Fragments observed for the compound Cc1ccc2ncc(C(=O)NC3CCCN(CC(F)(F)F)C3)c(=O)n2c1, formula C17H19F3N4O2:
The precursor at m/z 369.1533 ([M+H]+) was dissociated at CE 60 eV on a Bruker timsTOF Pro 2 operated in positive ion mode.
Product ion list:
(65.0391, 2) <C5H5+>; (92.0497, 100) <C6H6N+>; (110.0217, 8) <C3H3F3N+>; (112.0371, 7) <C3H5F3N+>; (119.0606, 36) <C7H7N2+>; (138.0523, 8) <C5H7F3N+>; (166.0842, 13) <C7H11F3N+>; (186.0674, 7); (187.0506, 12) <C10H7N2O2+>
